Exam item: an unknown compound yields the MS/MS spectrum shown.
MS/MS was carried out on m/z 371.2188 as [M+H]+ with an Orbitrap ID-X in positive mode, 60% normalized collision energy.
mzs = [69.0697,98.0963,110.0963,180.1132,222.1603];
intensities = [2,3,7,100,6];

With [M+H]+ as the ion type, we get M = 371.2188 - 1.0073 = 370.2115.
26 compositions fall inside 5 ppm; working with C19H26N6O2 (-0.5 ppm; RDBE 10).
Identify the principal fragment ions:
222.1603 C12H20N3O+, loss of C7H7N3O
180.1132 C9H14N3O+, loss of C10H13N3O
110.0963 C7H12N+, loss of C12H15N5O2
98.0963 C6H12N+, loss of C13H15N5O2
Observed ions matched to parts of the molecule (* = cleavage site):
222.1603 *CC1CCN(Cc2nc(C(C)C)no2)CC1
110.0963 *CC1CCN(C*)CC1
The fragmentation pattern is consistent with Cc1cn2nc(OCC3CCN(Cc4nc(C(C)C)no4)CC3)ccc2n1, formula C19H26N6O2.
